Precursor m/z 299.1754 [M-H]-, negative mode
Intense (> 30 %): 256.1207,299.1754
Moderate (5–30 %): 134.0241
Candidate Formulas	C13H24F4N2O (+0.7 ppm), C13H25ClN6 (-0.8 ppm), C18H24N2O2 (-3.7 ppm), C9H26FN6O2P (-4.0 ppm), C10H26ClFN6O (-4.6 ppm); 9 CHNOPSFCl formulas within 5 ppm
Formula	C18H24N2O2
Smiles	CC(C)Oc1ccc(NC(=O)C(C(C)C)n2cccc2)cc1
Instrument	Orbitrap ID-X
Collision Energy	NCE 20
